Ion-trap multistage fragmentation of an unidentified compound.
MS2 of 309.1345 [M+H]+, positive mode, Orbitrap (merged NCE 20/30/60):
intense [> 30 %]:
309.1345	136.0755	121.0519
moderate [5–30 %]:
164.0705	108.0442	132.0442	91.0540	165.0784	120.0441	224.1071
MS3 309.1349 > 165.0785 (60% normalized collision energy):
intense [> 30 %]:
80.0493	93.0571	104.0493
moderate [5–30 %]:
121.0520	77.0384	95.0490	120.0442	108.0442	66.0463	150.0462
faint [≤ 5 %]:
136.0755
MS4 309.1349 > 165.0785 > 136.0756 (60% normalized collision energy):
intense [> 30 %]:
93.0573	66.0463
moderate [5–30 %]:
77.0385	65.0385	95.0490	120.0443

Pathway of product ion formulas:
C17H17N4O2+ -(C8H6N3)-> C9H11NO2+ -(CHO)-> C8H10NO+
- Which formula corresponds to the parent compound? C17H16N4O2
- Structure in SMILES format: COc1ccccc1NC(=O)Cn1cc(-c2ccccc2)nn1
